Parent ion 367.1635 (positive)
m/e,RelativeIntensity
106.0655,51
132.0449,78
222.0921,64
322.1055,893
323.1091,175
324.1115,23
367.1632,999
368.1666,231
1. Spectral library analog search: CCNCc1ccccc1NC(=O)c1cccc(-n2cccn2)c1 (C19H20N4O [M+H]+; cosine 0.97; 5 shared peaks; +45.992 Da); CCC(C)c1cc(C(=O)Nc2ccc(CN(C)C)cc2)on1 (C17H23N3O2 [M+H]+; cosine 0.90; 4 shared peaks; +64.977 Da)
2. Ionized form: [M+H]+
3. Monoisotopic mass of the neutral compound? 366.1555
4. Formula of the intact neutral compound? C19H21F3N2O2
5. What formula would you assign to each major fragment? 322.1055 C17H15F3NO2+; 132.0449 C8H6NO+; 106.0655 C7H8N+
6. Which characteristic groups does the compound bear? amide, tertiary amine, benzene ring, trifluoromethyl
7. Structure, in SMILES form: CN(C)Cc1ccccc1NC(=O)c1ccc(COCC(F)(F)F)cc1
8. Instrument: Bruker timsTOF Pro 2
9. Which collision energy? 20 eV
10. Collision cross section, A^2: 190.9
